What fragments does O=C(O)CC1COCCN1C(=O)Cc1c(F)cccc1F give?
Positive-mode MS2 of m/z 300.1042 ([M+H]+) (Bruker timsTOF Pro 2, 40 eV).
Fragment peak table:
(198.073 3%)(C10H10F2NO+)  (146.082 6%)(C6H12NO3+)  (127.036 100%)(C7H5F2+)  (86.060 67%)(C4H8NO+)
